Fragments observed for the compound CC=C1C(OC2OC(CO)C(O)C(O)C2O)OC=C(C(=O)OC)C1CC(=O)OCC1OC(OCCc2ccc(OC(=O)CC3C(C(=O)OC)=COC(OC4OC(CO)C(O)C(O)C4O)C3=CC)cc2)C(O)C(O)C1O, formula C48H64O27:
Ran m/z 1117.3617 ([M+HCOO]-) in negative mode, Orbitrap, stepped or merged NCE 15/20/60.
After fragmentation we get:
(59.0133,343) (C2H3O2-)
(68.9976,638) (C3HO2-)
(71.0132,582) (C3H3O2-)
(89.0238,368) (C3H5O3-)
(93.0338,258)
(101.0237,1000) (C4H5O3-)
(113.0239,195) (C5H5O3-)
(119.0495,443)
(121.0288,432)
(153.0185,347) (C7H5O4-)
(179.0549,164) (C6H11O6-)
(223.0601,334)
(299.1126,332) (C14H19O7-)
(403.1228,186) (C17H23O11-)
(523.1804,249) (C25H31O12-)
(685.2353,224)
